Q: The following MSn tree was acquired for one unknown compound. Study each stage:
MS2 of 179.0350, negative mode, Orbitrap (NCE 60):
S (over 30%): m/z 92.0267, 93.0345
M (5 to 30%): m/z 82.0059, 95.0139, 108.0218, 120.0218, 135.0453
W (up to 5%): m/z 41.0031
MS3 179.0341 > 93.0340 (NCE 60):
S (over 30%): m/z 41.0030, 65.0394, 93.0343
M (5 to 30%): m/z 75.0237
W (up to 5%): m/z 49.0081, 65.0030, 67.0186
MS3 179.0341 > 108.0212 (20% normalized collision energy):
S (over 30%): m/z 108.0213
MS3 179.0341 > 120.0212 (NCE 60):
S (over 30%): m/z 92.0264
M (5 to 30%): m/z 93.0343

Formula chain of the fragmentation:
C9H7O4- -(C3H2O3)-> C6H5O-
C9H7O4- -(C3H3O2)-> C6H4O2-
C9H7O4- -(C2H3O2)-> C7H4O2-
- Precursor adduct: [M-H]-
- Elemental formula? C9H8O4
- Tentative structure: CC(=O)c1ccc(O)c(C(=O)O)c1
- Identity: 5-Acetylsalicylic acid
